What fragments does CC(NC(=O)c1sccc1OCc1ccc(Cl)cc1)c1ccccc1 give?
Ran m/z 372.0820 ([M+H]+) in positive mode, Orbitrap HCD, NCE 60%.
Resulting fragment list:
- large [>30%]: 105.070 / 125.015
- small [<5%]: 79.054 / 89.038 / 103.054
